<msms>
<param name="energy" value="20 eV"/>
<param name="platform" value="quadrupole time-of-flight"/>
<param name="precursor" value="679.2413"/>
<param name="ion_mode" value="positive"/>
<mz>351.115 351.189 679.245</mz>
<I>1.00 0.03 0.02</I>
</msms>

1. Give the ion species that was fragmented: [2M+Na]+
2. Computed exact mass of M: 328.1257
3. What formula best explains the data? C15H21FN2O3S
